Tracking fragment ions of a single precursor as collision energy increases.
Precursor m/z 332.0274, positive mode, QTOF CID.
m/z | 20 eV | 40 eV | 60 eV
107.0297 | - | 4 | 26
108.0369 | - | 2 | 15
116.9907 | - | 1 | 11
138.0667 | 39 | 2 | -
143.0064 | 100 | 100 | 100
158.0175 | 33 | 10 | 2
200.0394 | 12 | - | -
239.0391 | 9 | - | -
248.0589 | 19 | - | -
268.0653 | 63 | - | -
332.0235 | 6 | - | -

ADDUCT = [M+H]+
FORMULA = C12H11ClFN3O3S
SMILES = O=S(=O)(Cc1ccc(F)c(Cl)c1)Nc1noc(C2CC2)n1
